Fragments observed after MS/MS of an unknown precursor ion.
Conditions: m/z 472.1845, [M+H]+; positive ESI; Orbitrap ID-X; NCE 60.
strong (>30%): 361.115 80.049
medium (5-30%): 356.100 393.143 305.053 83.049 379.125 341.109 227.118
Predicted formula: C25H24F3N3O3. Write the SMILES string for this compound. COC(=O)C1=C(N)N(c2cccc(C(F)(F)F)c2)C2=C(C(=O)CC(C)(C)C2)C1c1cccnc1.
